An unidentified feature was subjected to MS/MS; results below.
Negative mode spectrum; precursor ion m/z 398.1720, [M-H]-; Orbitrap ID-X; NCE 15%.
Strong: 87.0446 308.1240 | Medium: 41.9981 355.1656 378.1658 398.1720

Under [M-H]-, neutral M equals 398.1720 + 1.0073 = 399.1793 Da.
Filtering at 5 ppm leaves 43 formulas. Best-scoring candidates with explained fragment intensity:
C19H27F2N3O2S +0.2 ppm, 100%
C11H23F2N9O5 +0.6 ppm, 100%
C12H27FN7O5P -0.6 ppm, 100%
C13H27ClFN7O4 -1.1 ppm, 100%
C18H26FN3O6 -3.2 ppm, 100%
C18H26FN3O6 or C11H23F2N9O5? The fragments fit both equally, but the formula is C18H26FN3O6 (-3.2 ppm, RDBE 7).
Interpreting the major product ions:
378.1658 C18H24N3O6-, loss of hydrogen fluoride (FH)
355.1656 C17H24FN2O5-, loss of CHNO
308.1240 C14H18N3O5-, loss of C4H7FO
87.0446 C4H7O2-, loss of C14H18FN3O4
41.9981 CNO-, loss of C17H25FN2O5; cyanate
Observed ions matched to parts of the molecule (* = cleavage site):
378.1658 *C1(C)C(OC(=O)C(C)C)C(COC(=O)C(C)C)OC1n1ccc(N)nc1=O
Q: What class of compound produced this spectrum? Pyrimidine nucleosides / Pyrimidine 2-deoxyribonucleosides
Here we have Mericitabine, C18H26FN3O6, whose SMILES is CC(C)C(=O)OCC1OC(n2ccc(N)nc2=O)C(C)(F)C1OC(=O)C(C)C.
